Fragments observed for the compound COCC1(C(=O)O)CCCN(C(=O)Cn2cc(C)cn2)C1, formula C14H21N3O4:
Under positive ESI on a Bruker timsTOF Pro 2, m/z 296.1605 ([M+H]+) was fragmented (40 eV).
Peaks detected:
94.0655 [2] "C6H8N+"
95.0609 [100] "C5H7N2+"
96.0812 [32] "C6H10N+"
109.0766 [2]
124.0761 [6] "C7H10NO+"
140.1078 [3] "C8H14NO+"
143.0706 [2] "C7H11O3+"
218.1291 [3] "C12H16N3O+"
